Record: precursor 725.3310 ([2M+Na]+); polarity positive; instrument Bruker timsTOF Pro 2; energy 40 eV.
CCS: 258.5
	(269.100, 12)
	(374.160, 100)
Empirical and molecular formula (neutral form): C19H21N5O2. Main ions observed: 374.160 C19H21N5NaO2+.
